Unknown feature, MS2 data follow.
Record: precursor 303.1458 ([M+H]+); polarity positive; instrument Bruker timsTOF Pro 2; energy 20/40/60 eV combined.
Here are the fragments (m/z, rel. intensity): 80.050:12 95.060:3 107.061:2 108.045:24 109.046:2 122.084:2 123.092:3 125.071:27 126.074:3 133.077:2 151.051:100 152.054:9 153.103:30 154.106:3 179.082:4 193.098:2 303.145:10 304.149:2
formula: C15H18N4O3
rdbe: 9
smiles: Cc1ccc(O)c(NC(=O)C2CCOC2c2ccnn2C)n1
